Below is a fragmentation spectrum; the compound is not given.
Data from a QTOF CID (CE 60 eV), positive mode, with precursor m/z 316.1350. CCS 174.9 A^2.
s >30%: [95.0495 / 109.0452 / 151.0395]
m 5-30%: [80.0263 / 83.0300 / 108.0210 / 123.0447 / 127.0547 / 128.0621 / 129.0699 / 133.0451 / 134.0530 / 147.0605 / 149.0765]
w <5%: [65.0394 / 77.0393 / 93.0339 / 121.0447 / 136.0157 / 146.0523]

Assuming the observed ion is [M+H]+, M is 316.1350 - 1.0073 = 315.1277 Da.
Taking C18H18FNO3 from the 42 candidates at 10 ppm (+2.1 ppm error, RDBE 10).
Identify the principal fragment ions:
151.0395 C8H7O3+, loss of C10H12FN
134.0530 C9H7F+, loss of C9H12NO3
109.0452 C7H6F+, loss of C11H13NO3; fluorobenzyl
108.0210 C6H4O2+, loss of C12H15FNO
95.0495 C6H7O+, loss of C12H12FNO2
Parts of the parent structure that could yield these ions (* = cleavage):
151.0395 *C(=O)c1ccc(OC)cc1O
109.0452 *C(*)c1cccc(F)c1
108.0210 *Oc1ccc(*)c(O)c1
95.0495 *c1ccc(*)c(O)c1
Verdict: 2-[3-(3-fluorophenyl)pyrrolidine-1-carbonyl]-5-methoxyphenol, formula C18H18FNO3, SMILES COc1ccc(C(=O)N2CCC(c3cccc(F)c3)C2)c(O)c1.
